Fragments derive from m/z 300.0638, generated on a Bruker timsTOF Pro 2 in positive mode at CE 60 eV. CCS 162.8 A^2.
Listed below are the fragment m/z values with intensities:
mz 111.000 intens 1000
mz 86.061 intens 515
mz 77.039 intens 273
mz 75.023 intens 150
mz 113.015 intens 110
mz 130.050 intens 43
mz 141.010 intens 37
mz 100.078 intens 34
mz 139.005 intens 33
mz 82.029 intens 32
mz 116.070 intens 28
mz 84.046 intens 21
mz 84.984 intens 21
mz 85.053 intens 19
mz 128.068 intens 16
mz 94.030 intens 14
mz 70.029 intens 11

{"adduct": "[M+H]+", "neutral_mass": "299.0561", "precursor_ion": "C13H15ClNO5+", "fragments": "141.010 C7H6ClO+; 130.050 C5H8NO3+; 113.015 C6H6Cl+; 111.000 C6H4Cl+; 100.078 C5H10NO+; 86.061 C4H8NO+; 77.039 C6H5+; 75.023 C6H3+", "diagnostic_ions": "100.078 = methylene-morpholinium; 77.039 = phenyl", "formula": "C13H14ClNO5", "rdbe": "7", "groups": "carboxylic acid; amide; benzene ring; morpholine; aryl chloride", "smiles": "O=C(O)C1CN(C(=O)COc2ccccc2Cl)CCO1"}
